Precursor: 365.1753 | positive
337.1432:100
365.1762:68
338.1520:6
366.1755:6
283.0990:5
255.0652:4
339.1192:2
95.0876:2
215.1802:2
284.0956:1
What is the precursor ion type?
[M+Na]+
Exact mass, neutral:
342.1856
Write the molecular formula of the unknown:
C19H23FN4O
Which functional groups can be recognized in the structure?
amide, benzene ring, aryl fluoride
SMILES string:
O=C(Nc1ncn(C2CCCCC2)n1)C1(c2cccc(F)c2)CCC1
Instrument:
Bruker timsTOF Pro 2
Collision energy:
40 eV
Collision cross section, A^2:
200.1
